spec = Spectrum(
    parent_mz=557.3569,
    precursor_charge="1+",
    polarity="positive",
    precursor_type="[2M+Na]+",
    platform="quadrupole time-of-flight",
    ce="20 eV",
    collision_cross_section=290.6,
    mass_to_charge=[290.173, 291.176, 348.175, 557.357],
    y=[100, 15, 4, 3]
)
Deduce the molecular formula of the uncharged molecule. C15H25NO3.
